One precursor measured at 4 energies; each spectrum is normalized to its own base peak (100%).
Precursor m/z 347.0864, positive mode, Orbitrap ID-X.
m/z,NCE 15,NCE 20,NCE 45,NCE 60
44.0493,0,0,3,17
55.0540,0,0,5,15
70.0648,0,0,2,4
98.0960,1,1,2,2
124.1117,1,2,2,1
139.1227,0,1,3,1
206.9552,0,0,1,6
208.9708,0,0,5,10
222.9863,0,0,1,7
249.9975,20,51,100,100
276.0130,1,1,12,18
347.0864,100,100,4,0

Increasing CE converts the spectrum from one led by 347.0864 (C16H20BrN4+) to one led by 249.9975 (C10H9BrN3+).
Question: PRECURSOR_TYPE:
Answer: [M+H]+
Question: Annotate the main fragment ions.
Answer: 276.0130 C12H11BrN3+, 249.9975 C10H9BrN3+, 55.0540 C4H7+, 44.0493 C2H6N+
Question: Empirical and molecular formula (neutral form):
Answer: C16H19BrN4
Question: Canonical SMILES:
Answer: Brc1ccc2ncnc(N3CCN(C4CCC4)CC3)c2c1
